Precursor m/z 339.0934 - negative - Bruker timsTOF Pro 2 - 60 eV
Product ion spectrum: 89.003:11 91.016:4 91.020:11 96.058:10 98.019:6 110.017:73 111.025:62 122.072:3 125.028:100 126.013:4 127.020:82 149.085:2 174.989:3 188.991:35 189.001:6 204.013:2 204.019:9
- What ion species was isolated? [M-H]-
- What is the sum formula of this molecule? C14H17FN4O3S
- what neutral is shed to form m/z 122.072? C8H8FNO3S
- What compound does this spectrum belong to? 4-fluoro-3-methoxy-N-{2-methyl-5H,6H,7H,8H-[1,2,4]triazolo[1,5-a]pyridin-6-yl}benzene-1-sulfonamide
- Top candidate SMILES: COc1cc(S(=O)(=O)NC2CCc3nc(C)nn3C2)ccc1F
